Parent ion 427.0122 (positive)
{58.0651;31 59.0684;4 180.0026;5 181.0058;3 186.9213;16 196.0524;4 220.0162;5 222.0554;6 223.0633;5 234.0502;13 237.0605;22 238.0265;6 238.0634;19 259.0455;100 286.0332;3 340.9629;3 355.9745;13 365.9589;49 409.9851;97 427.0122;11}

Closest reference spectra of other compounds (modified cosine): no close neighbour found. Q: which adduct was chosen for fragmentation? [M+H]+. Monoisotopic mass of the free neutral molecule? 426.0038. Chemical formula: C20H15BrN2O2S. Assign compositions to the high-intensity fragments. 409.9851 C20H13BrNO2S+, 365.9589 C18H9BrNOS+, 186.9213 C6H4BrS+. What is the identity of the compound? MCL-1/BCL-2-IN-2. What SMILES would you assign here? NCCN1C(=O)c2cccc3c(Sc4ccc(Br)cc4)ccc(c23)C1=O. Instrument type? Orbitrap ID-X. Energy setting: merged NCE 15/20/60.
